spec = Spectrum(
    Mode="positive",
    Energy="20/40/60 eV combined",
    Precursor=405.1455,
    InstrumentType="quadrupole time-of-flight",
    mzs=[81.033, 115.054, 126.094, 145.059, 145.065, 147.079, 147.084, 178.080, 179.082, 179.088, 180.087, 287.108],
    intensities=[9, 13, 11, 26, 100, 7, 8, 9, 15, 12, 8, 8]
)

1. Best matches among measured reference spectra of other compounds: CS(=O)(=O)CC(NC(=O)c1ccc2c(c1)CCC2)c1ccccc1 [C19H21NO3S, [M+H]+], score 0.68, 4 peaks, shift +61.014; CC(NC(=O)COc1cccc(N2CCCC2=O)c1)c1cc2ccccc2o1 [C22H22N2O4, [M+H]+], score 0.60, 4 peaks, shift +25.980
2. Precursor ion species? [M+H]+
3. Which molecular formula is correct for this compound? C23H20N2O5
4. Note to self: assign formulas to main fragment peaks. 147.079 C10H11O+, 145.065 C10H9O+, 115.054 C9H7+
5. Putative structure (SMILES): CC(NC(=O)COc1cccc(NC(=O)c2ccco2)c1)c1cc2ccccc2o1
